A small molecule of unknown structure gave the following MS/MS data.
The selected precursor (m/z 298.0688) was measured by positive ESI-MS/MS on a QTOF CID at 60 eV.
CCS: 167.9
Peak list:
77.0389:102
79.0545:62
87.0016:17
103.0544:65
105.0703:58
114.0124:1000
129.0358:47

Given [M+H]+, one obtains M = 298.0688 - 1.0073 = 297.0615 Da.
Accurate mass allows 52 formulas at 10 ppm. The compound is C12H15N3O2S2 (+3.2 ppm, 7 rings plus double bonds).
Top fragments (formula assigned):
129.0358 C6H9OS+, loss of C6H7N3OS
114.0124 C3H4N3S+, loss of C9H12O2S
105.0703 C8H9+, loss of C4H7N3O2S2
103.0544 C8H7+, loss of C4H9N3O2S2
77.0389 C6H5+, loss of C6H11N3O2S2; phenyl
Substructures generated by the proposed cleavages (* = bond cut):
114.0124 *Nc1n[nH]cc1S*
105.0703 *c1ccc(C)c(C)c1
103.0544 *c1ccc(C)c(C)c1
Solution: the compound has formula C12H15N3O2S2 and SMILES c1[nH]nc(NS(=O)(=O)c2ccc(C)c(C)c2)c1SC.
